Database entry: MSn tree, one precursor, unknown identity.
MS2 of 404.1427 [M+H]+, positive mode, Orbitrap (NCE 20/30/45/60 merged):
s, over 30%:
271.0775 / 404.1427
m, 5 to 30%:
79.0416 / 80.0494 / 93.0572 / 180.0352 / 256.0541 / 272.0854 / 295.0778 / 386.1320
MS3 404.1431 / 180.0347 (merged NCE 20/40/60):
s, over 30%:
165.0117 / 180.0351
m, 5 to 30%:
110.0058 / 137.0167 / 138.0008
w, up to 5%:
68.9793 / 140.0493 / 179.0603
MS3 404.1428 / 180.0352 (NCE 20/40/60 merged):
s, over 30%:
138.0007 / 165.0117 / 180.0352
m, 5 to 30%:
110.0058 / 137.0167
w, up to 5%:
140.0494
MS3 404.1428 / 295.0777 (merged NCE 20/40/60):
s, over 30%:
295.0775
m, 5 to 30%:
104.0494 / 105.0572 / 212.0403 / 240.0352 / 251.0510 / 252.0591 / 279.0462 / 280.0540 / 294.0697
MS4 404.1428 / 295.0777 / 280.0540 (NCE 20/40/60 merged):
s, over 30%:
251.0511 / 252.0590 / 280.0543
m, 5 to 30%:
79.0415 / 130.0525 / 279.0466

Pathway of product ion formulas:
C23H22N3O2S+, minus C15H14NO gives C8H8N2OS+
C23H22N3O2S+, minus C15H14NO gives C8H8N2OS+
What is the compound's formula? C23H21N3O2S
Which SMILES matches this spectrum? COc1ccc2nc(N(Cc3ccncc3)C(=O)CCc3ccccc3)sc2c1
